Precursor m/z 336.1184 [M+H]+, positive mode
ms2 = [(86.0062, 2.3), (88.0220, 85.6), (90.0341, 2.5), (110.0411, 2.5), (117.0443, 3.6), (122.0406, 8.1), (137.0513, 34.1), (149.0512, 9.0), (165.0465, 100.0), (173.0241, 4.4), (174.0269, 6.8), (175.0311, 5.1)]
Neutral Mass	335.1104
Candidate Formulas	C16H18FN3O2S (+2.2 ppm), C9H23Cl2N5O4 (-4.7 ppm), C11H18F5N3OS (+6.1 ppm); 69 CHNOPSFCl formulas within 10 ppm
Formula	C16H18FN3O2S
Fragments	175.0311 C9H4FN2O+; 165.0465 C8H6FN2O+; 149.0512 C8H6FN2+; 137.0513 C7H6FN2+; 88.0220 C3H6NS+
Smiles	CC(C)(C)C(=O)N1CSCC1c1nc(-c2ccccc2F)no1
Instrument	Bruker timsTOF Pro 2
Collision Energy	40 eV
Ccs	173.2
